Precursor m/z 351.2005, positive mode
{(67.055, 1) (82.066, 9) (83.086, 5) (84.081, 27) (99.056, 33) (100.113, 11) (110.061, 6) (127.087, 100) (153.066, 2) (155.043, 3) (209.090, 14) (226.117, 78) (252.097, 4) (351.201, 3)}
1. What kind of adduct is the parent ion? [M+H]+
2. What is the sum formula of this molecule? C15H25F3N4O2
3. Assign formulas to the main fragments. 226.117 C8H15F3N3O+; 209.090 C8H12F3N2O+; 127.087 C6H11N2O+; 100.113 C6H14N+; 99.056 C4H7N2O+; 84.081 C5H10N+; 83.086 C6H11+; 82.066 C5H8N+
4. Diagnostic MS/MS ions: 84.081 = tetrahydropyridinium (piperidine type)
5. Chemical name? 4-[(cyclohexylcarbamoyl)amino]-N-(2,2,2-trifluoroethyl)piperidine-1-carboxamide
6. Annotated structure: O=C(NC1CCCCC1)NC1CCN(C(=O)NCC(F)(F)F)CC1
7. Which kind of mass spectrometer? Bruker timsTOF Pro 2
8. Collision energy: stepped 20/40/60 eV
9. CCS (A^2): 178.6
